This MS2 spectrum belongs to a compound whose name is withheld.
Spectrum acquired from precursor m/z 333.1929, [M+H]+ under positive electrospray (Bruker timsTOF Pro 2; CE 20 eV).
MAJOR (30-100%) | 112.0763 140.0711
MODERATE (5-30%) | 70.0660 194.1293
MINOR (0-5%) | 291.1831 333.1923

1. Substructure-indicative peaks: 70.0660 = pyrrolinium (proline/pyrrolidine immonium)
2. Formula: C17H24N4O3
3. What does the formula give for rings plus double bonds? 8
4. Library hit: 1-[(2S)-2-[4-(5-cyclopropyl-1,2,4-oxadiazol-3-yl)piperidine-1-carbonyl]pyrrolidin-1-yl]ethan-1-one
5. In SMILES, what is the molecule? C1(c2nc(C3CCN(C(=O)C4CCCN4C(C)=O)CC3)no2)CC1
